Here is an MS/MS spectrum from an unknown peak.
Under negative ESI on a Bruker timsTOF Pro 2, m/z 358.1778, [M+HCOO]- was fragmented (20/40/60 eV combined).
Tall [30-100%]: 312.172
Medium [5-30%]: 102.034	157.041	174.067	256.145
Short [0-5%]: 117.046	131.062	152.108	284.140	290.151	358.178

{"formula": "C18H23N3O2", "smiles": "N#Cc1ccc(NCC(=O)N2CCC(O)C23CCCCC3)cc1", "name": "4-[(2-{4-hydroxy-1-azaspiro[4.5]decan-1-yl}-2-oxoethyl)amino]benzonitrile"}
